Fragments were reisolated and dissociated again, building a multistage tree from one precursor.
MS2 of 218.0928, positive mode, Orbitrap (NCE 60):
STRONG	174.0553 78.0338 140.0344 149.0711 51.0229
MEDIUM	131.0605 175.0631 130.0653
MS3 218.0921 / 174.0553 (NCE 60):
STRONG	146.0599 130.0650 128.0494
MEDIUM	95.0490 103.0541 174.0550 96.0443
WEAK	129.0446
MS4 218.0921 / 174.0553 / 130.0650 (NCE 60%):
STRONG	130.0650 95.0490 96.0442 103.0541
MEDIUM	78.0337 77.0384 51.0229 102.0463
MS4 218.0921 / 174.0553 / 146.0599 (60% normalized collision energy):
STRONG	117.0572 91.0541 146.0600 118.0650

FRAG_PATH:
C11H12N3O2+, minus CH4N2 gives C10H8NO2+, minus CO2 gives C9H8N+
C11H12N3O2+, minus CH4N2 gives C10H8NO2+, minus CO gives C9H8NO+
Question: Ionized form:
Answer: [M+H]+
Question: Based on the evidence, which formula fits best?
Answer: C11H11N3O2
Question: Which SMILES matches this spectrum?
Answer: Cc1cc(C)n(-c2ccc(C(=O)O)cn2)n1
